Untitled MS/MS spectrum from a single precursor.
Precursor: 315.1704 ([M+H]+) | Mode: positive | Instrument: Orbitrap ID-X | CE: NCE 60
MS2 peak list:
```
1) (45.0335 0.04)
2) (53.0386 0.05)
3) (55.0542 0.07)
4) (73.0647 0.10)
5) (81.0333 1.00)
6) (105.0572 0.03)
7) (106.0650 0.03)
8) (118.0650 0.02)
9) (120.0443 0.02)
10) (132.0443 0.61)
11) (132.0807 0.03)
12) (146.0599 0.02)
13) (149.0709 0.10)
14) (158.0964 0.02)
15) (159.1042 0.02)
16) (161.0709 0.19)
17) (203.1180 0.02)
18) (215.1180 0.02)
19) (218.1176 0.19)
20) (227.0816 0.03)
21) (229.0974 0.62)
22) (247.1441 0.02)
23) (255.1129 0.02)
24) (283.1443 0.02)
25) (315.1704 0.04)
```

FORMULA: C18H22N2O3
SMILES: C(=O)(NCc1ccco1)c1ccc(N2CCC(OC)CC2)cc1
